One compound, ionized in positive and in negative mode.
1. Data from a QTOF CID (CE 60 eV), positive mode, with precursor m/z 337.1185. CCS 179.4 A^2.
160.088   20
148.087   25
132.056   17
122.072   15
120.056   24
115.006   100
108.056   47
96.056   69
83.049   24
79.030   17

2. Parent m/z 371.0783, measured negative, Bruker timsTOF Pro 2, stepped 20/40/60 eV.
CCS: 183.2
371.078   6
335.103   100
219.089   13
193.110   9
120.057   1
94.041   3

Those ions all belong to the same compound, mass 336.1112 from 337.1185 as [M+H]+; 336.1089 from 371.0783 as [M+Cl]-.
FORMULA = C14H17ClN6O2
FRAGMENTS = from the [M+Cl]- precursor, 335.103 C14H16ClN6O2-; 219.089 C10H11N4O2-; 193.110 C9H13N4O-
NAME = 2-(4-chloro-1H-pyrazol-1-yl)-N-[(3S,4S)-3-[(pyrimidin-4-yl)amino]oxan-4-yl]acetamide
SMILES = O=C(Cn1cc(Cl)cn1)NC1CCOCC1Nc1ccncn1
